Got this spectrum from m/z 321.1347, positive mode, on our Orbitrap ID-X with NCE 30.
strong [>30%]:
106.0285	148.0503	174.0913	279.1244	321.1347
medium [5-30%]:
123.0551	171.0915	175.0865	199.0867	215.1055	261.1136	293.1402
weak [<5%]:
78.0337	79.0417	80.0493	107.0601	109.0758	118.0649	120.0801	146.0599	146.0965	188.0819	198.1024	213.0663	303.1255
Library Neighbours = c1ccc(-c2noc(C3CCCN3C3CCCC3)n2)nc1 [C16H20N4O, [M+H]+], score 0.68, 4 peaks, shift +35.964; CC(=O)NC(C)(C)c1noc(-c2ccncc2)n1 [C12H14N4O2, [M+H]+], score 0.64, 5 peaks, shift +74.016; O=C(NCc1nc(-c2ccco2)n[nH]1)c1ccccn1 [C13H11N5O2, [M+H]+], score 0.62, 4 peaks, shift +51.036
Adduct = [M+H]+
Neutral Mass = 320.1273
Candidate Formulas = C9H18FN8O2P (0.0 ppm), C18H16N4O2 (+0.3 ppm), C10H18ClFN8O (-0.6 ppm), C10H17F5N4O2 (+0.8 ppm), C12H22Cl2N6 (-2.7 ppm); 26 CHNOPSFCl formulas within 5 ppm
Formula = C18H16N4O2
Precursor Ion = C18H17N4O2+
Smiles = Cc1cccc(N2CC(c3noc(-c4ccncc4)n3)CC2=O)c1
